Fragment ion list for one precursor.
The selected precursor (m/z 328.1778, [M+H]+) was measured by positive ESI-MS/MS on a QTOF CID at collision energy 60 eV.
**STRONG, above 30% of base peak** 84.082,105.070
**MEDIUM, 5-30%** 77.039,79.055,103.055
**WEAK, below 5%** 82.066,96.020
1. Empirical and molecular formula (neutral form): C17H21N5O2
2. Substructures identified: amide, benzene ring, piperidine
3. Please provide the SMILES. c1ccc(CC(=O)N2CCCC(n3cnc(C(N)=O)n3)C2)c(C)c1
